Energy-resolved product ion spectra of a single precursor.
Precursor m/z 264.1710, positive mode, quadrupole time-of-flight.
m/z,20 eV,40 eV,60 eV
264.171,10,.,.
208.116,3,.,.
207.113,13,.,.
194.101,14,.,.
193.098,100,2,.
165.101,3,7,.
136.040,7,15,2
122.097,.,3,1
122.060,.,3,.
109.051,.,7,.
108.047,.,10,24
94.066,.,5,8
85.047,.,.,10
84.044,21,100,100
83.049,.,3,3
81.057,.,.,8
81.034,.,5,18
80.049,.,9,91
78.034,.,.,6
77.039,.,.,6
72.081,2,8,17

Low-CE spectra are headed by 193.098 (C10H13N2O2+); high-CE spectra are headed by 84.044 (C4H6NO+).
Adduct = [M+H]+
Fragments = 207.113 C11H15N2O2+, 193.098 C10H13N2O2+, 136.040 C7H6NO2+, 108.047 C6H6NO+, 84.044 C4H6NO+, 81.034 C5H5O+, 80.049 C5H6N+, 72.081 C4H10N+
Formula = C14H21N3O2
Smiles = C1CCN1C(=O)NCC(c1ccco1)N1CCCC1
